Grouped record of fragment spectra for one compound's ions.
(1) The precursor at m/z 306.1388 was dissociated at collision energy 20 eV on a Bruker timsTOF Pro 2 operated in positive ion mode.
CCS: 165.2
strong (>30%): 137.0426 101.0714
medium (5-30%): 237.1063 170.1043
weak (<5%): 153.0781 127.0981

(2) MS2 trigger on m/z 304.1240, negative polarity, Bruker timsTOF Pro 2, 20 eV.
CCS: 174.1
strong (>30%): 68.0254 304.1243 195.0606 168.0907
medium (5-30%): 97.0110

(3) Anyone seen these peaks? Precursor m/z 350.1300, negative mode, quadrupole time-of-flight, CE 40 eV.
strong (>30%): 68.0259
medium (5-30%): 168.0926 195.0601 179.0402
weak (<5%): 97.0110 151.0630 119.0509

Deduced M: 305.1315 from 306.1388 as [M+H]+; 305.1313 from 304.1240 as [M-H]-; 305.1318 from 350.1300 as [M+HCOO]-.
1. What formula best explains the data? C14H19N5OS
2. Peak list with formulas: from the [M-H]- precursor, 195.0606 C9H11N2OS-; 168.0907 C6H10N5O-; 97.0110 C5H5S-; 68.0254 C2H2N3-
3. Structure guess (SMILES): CC(Cn1cncn1)NC(=O)NC1CCCc2sccc21
